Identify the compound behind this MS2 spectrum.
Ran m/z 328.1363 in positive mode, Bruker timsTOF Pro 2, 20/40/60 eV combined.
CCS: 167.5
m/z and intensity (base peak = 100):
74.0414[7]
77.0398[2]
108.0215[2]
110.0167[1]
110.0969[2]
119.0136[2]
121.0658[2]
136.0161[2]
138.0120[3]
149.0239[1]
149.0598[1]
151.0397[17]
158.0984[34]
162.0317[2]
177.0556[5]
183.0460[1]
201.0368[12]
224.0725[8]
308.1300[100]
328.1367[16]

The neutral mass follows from [M+H]+ as 328.1363 - 1.0073 = 327.1290 Da.
Taking C16H19F2NO4 from the 46 candidates at 10 ppm (+2.5 ppm error, RDBE 7).
The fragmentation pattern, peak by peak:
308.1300 C16H19FNO4+, loss of hydrogen fluoride (FH)
201.0368 C9H7F2O3+, loss of C7H13NO
For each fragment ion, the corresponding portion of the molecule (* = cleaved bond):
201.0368 *C(=O)c1cccc(OC)c1OC(F)F
What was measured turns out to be COc1cccc(C(=O)N2CCOC3(CCC3)C2)c1OC(F)F, i.e. C16H19F2NO4.
